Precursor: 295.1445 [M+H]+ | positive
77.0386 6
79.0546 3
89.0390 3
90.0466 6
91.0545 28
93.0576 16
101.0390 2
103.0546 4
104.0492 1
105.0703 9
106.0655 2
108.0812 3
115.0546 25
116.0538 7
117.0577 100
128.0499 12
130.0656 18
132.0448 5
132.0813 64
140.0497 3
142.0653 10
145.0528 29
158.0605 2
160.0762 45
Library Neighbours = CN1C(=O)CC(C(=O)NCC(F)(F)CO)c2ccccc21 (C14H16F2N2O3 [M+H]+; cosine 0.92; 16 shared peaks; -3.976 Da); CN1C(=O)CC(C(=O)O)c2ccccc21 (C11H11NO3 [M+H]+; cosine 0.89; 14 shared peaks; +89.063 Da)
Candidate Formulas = C18H18N2O2 (+1.3 ppm), C17H23ClO2 (-4.9 ppm), C12H20F2N2O4 (-6.4 ppm); 25 CHNOPSFCl formulas within 10 ppm
Formula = C18H18N2O2
Diagnostic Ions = 91.0545 = benzyl/tropylium, 77.0386 = phenyl
Groups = amide; lactam; benzene ring
Name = N,1-dimethyl-2-oxo-N-phenyl-1,2,3,4-tetrahydroquinoline-4-carboxamide
Smiles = CN(C(=O)C1CC(=O)N(C)c2ccccc21)c1ccccc1
Instrument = Bruker timsTOF Pro 2
Collision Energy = 60 eV
Ccs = 164.9
